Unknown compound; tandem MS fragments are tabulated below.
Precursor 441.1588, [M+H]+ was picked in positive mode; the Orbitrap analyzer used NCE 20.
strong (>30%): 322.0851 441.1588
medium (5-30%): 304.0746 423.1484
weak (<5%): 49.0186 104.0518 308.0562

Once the [M+H]+ adduct is accounted for, M = 441.1588 - 1.0073 = 440.1515 Da.
Of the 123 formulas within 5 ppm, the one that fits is C22H24N4O4S (-0.7 ppm, RDBE 13).
Fragment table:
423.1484 C22H23N4O3S+, loss of water (H2O)
304.0746 C14H14N3O3S+, loss of C8H11NO
Substructures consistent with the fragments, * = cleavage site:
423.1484 *CCN(CC*)C(=O)c1cc(-c2cccs2)n(CC(=O)Nc2cc(C)ccc2OC)n1
304.0746 *C(=O)Cn1nc(C(=O)N2CCOCC2)cc1-c1cccs1
Conclusion: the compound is COc1ccc(C)cc1NC(=O)Cn1nc(C(=O)N2CCOCC2)cc1-c1cccs1, formula C22H24N4O4S.
